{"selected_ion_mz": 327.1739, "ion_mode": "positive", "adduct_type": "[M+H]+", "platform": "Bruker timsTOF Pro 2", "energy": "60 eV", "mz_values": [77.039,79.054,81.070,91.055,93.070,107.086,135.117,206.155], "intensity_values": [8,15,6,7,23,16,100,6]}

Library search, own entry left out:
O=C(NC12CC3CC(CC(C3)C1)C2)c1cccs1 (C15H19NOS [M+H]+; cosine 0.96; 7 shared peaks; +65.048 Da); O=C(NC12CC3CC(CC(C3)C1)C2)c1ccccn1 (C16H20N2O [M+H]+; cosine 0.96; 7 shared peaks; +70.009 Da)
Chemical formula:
C16H26N2O3S
What's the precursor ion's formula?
C16H27N2O3S+
Structure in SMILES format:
O=C(NCCS(=O)(=O)NC1CC1)C12CC3CC(CC(C3)C1)C2
